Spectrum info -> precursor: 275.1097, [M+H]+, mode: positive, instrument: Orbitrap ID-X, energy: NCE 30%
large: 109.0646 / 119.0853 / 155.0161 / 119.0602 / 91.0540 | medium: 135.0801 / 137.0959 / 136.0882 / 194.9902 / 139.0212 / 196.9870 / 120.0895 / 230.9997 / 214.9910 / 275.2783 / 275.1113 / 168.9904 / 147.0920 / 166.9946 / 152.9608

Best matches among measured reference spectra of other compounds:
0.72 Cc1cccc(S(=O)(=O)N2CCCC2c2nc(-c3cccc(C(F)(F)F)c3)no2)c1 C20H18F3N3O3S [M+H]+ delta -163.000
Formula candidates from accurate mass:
C16H18O2S (-1.2 ppm), C11H19ClN4S (+1.9 ppm), C11H18F4OS (+3.6 ppm); 15 CHNOPSFCl formulas within 5 ppm
Deduce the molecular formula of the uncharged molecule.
C16H18O2S
Precursor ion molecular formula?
C16H19O2S+
Identify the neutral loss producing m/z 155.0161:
C9H12
Class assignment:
Benzene and substituted derivatives / Toluenes
Resolved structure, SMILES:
Cc1ccc(S(=O)(=O)c2c(C)cc(C)cc2C)cc1
